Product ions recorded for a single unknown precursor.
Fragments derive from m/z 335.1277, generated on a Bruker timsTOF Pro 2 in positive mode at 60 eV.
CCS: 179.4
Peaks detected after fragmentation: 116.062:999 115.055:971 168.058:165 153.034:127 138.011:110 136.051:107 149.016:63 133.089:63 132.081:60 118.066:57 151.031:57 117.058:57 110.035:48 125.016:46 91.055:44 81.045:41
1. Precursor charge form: [M+H]+
2. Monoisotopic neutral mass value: 334.1197
3. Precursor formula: C16H20ClN4O2+
4. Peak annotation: 168.058 C9H11ClN+; 138.011 C7H5ClN+; 136.051 C6H6N3O+; 116.062 C9H8+; 115.055 C9H7+
5. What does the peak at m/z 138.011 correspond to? C7H5ClN+
6. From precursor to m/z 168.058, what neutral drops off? C7H9N3O2
7. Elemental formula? C16H19ClN4O2
8. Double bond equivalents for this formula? 9
9. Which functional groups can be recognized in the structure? methoxy; urea; benzene ring; pyrazole; aryl chloride
10. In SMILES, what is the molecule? COCCn1ccc(NC(=O)NC2(c3cccc(Cl)c3)CC2)n1
11. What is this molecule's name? 3-[1-(3-chlorophenyl)cyclopropyl]-1-[1-(2-methoxyethyl)-1H-pyrazol-3-yl]urea
